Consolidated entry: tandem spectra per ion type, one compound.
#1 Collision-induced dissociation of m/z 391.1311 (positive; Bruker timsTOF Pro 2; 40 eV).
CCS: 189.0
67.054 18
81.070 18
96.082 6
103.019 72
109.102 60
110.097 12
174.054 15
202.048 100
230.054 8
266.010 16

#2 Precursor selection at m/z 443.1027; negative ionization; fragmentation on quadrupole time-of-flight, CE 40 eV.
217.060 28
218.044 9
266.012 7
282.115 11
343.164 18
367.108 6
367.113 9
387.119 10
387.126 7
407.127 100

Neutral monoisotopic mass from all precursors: 408.1344 from 391.1311 as [M+H-H2O]+; 408.1333 from 443.1027 as [M+Cl]-.
Question: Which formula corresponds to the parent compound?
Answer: C17H23F3N2O4S
Question: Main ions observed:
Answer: from the [M+H-H2O]+ precursor, 266.010 C9H7F3NO3S+; 202.048 C9H7F3NO+; 109.102 C8H13+; 81.070 C6H9+; 67.054 C5H7+
Question: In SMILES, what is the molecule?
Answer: CC(C)C(O)C1(CNS(=O)(=O)c2ccc(C(=O)NCC(F)(F)F)cc2)CC1
